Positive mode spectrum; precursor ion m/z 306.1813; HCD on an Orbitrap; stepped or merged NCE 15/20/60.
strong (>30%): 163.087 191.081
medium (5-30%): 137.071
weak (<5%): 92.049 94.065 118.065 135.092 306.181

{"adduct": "[M+H]+", "formula": "C16H23N3O3", "smiles": "CC(C(=O)NCC1CCOCC1)n1nc2c(cc1=O)CCC2"}
